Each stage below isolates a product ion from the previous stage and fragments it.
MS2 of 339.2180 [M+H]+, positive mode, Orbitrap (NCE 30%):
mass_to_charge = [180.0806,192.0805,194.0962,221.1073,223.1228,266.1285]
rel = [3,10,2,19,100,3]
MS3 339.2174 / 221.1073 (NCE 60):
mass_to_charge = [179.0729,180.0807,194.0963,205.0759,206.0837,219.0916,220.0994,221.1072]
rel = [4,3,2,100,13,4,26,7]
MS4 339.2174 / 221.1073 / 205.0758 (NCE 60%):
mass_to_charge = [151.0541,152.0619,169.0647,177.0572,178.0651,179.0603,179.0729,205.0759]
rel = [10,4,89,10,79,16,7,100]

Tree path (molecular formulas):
C20H27N4O+, minus C5H14N2O gives C15H13N2+, minus CH4 gives C14H9N2+
Formula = C20H26N4O
Name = Lisuride
Smiles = CCN(CC)C(=O)NC1C=C2c3cccc4[nH]cc(c34)CC2N(C)C1
